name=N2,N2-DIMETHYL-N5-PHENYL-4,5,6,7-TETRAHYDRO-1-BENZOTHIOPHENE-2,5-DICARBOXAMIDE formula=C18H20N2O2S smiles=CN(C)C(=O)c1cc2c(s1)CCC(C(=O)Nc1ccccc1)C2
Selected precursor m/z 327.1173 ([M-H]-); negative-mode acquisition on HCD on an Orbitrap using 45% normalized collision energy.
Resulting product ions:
(208.0806 | 1.00)
(92.0505 | 0.75)
(135.0276 | 0.48)
(163.0225 | 0.25)
(234.0600 | 0.15)
(164.0306 | 0.07)
(206.0651 | 0.05)
(327.1188 | 0.03)
(162.0148 | 0.03)
(233.0522 | 0.03)
